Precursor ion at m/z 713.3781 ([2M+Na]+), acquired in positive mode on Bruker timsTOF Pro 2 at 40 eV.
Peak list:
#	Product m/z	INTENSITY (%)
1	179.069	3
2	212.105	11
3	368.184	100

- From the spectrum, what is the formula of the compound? C20H27NO4
- formula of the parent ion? C40H54N2NaO8+
- Peak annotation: 368.184 C20H27NNaO4+, 212.105 C12H15NNaO+, 179.069 C8H12NaO3+
- functional_groups: carboxylic acid; amide; benzene ring; morpholine
- Deduced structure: CC(C)CC(CC(=O)O)C(=O)N1CCOC2(CCc3ccccc32)C1
